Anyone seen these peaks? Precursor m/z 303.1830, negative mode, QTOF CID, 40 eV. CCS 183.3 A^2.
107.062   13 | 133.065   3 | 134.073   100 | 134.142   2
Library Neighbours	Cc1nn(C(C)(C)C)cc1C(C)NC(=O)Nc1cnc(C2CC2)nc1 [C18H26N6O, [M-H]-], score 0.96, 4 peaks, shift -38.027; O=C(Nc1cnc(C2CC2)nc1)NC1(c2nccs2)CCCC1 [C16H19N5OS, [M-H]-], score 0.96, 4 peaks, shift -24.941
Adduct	[M-H]-
Formula	C16H24N4O2
Fragments	134.073 C7H8N3-; 107.062 C6H7N2-
Groups	methoxy, urea, pyrimidine
Smiles	C1CCC1(CCOC)CNC(=O)Nc1cnc(C2CC2)nc1
Name	1-(2-cyclopropylpyrimidin-5-yl)-3-{[1-(2-methoxyethyl)cyclobutyl]methyl}urea
